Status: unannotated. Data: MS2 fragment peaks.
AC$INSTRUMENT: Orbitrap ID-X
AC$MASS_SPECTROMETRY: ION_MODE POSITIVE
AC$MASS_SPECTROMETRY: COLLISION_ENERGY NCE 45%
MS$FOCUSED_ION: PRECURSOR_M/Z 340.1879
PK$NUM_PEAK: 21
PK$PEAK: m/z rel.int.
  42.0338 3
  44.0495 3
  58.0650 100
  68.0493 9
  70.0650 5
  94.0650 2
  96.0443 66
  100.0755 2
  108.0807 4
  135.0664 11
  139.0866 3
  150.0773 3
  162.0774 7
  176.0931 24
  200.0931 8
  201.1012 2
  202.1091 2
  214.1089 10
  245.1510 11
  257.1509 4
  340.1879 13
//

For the [M+H]+ case the neutral comes to 340.1879 - 1.0073 = 339.1806 Da.
Mass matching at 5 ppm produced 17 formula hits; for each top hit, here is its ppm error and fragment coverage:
C17H21N7O -0.4 ppm, 100%
C19H24F3NO -1.1 ppm, 75%
C16H25N3O5 +3.5 ppm, 72%
C14H22FN7O2 -3.8 ppm, 92%
C16H25F4NO2 -4.5 ppm, 74%
Preferred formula C17H21N7O -- -0.4 ppm, RDBE 11, strongest fragment support.
Sub-formulas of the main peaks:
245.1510 C12H17N6+, loss of C5H5NO
214.1089 C11H12N5+, loss of C6H10N2O
176.0931 C8H10N5+, loss of C9H12N2O
135.0664 C6H7N4+, loss of C11H15N3O
96.0443 C5H6NO+, loss of C12H16N6
68.0493 C4H6N+, loss of C13H16N6O
58.0650 C3H8N+, loss of C14H14N6O
Give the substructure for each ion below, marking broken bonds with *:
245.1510 *N1CC2CN(c3ncnc4c3ncn4C)CC2C1
176.0931 *CN(C*)c1ncnc2c1ncn2C
135.0664 *c1ncnc2c1ncn2C
96.0443 *Cc1cc(C)no1
Assigned: 9-methyl-6-{5-[(3-methyl-1,2-oxazol-5-yl)methyl]-octahydropyrrolo[3,4-c]pyrrol-2-yl}-9H-purine / C17H21N7O / Cc1cc(CN2CC3CN(c4ncnc5c4ncn5C)CC3C2)on1
